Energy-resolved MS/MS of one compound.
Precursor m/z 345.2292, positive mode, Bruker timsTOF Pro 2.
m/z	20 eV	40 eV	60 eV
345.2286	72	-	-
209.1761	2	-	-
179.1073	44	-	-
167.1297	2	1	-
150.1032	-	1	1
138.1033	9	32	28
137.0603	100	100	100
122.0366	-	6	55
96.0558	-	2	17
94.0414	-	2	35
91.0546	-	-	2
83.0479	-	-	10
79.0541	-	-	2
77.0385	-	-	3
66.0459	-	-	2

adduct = [M+H]+
formula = C19H28N4O2
smiles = COc1cc(CNCc2nnc3n2CCCCC3)ccc1OC(C)C
